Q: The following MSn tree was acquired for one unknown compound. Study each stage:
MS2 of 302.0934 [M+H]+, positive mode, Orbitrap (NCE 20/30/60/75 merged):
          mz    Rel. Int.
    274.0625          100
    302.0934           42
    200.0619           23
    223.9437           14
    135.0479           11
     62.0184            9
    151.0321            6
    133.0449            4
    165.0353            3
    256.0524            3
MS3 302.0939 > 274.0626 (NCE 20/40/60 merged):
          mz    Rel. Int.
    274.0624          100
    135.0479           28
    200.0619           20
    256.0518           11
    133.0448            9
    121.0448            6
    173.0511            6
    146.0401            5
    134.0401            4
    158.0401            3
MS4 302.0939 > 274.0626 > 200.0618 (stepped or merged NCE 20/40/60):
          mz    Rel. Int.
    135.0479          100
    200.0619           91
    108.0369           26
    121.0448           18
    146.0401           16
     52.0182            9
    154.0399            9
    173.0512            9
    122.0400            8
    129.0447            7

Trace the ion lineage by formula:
C15H13FN3O3+ -(C2H4)-> C13H9FN3O3+ -(C2H2O3)-> C11H7FN3+
1. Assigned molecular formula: C15H12FN3O3
2. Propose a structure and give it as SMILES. CCOC(=O)c1cn2cc(-c3ccc(F)cc3)[nH]c(=O)c2n1
